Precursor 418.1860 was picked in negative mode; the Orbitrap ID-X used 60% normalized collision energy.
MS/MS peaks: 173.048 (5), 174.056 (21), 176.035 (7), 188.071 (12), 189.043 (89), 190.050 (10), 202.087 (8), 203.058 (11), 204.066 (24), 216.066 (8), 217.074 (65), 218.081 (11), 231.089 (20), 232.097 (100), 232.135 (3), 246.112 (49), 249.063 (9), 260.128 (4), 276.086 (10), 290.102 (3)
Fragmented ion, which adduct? [M-H]-. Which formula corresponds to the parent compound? C22H29NO7. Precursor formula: C22H28NO7-. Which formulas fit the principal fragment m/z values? 246.112 C14H16NO3-; 204.066 C11H10NO3-; 203.058 C11H9NO3-; 189.043 C10H7NO3-; 174.056 C10H8NO2-. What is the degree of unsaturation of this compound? 9. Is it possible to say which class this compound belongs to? Amino acids, peptides, and analogues. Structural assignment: CCC(C)C(C(=O)O)N1Cc2c(OCC=C(C)C)c(C)c(OC)c(C(=O)O)c2C1=O.
